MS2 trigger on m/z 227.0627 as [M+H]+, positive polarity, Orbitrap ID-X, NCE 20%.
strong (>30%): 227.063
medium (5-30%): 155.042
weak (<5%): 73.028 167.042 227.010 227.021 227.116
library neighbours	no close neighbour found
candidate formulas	C10H8F2N2O2 (+0.2 ppm), C11H12FO2P (-2.1 ppm), C15H11Cl (+2.2 ppm), C5H9ClF2N6 (+4.0 ppm); 8 CHNOPSFCl formulas within 5 ppm
formula	C10H8F2N2O2
fragments	155.042 C7H5F2N2+
groups	carboxylic acid, benzene ring, imidazole, aryl fluoride
smiles	n1(CCC(=O)O)cnc2cc(F)c(F)cc21
